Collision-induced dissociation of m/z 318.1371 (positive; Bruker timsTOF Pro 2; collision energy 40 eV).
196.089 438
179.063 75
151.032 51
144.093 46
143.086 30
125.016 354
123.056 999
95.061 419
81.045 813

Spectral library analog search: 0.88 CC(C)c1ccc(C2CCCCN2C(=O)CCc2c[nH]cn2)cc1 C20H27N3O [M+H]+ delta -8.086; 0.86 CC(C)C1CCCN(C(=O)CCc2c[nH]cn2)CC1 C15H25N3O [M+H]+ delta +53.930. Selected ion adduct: [M+H]+. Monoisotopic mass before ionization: 317.1295. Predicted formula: C17H20ClN3O. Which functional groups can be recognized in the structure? amide, benzene ring, pyrrolidine, imidazole, aryl chloride. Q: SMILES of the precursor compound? O=C(CCc1c[nH]cn1)N1CCCC1Cc1ccccc1Cl.
